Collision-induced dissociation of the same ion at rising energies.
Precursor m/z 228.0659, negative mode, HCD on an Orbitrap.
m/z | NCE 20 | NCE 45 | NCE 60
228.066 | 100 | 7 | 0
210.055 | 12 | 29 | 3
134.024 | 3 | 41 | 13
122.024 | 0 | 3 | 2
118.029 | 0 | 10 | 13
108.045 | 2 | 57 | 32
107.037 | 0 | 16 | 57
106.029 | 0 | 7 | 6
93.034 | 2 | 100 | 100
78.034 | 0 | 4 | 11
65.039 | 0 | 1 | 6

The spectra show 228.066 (C13H10NO3-) as the strongest signal at low energy, with 93.034 (C6H5O-) taking its place at high energy.
ADDUCT: [M-H]-
FRAGMENTS: 210.055 C13H8NO2-; 134.024 C7H4NO2-; 118.029 C7H4NO-; 108.045 C6H6NO-; 107.037 C6H5NO-; 93.034 C6H5O-; 78.034 C5H4N-
FORMULA: C13H11NO3
CLASS: Anilides
SMILES: O=C(Nc1ccc(O)cc1)c1ccccc1O
NAME: osalmid
